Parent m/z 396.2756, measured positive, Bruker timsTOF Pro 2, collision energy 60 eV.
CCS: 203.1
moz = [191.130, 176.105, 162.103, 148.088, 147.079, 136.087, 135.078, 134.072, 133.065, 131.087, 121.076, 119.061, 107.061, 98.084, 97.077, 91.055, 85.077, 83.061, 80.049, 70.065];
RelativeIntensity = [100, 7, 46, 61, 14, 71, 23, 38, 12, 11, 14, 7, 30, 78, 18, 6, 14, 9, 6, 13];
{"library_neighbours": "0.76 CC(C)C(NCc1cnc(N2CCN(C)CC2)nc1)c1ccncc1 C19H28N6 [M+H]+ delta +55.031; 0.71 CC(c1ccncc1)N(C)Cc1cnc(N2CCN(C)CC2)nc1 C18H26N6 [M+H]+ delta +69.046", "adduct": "[M+H]+", "formula": "C23H33N5O", "groups": "alcohol, tertiary amine, benzene ring, piperazine, pyrimidine", "smiles": "CN1CCN(c2ncc(CN(CCCO)C3CCCc4ccccc43)cn2)CC1", "name": "3-({[2-(4-methylpiperazin-1-yl)pyrimidin-5-yl]methyl}(1,2,3,4-tetrahydronaphthalen-1-yl)amino)propan-1-ol"}
